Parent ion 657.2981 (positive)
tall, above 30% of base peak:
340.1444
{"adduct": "[2M+Na]+", "neutral_mass": "317.1540", "formula": "C17H20FN3O2", "instrument": "Bruker timsTOF Pro 2", "collision_energy": "stepped 20/40/60 eV", "ccs": "263.3"}
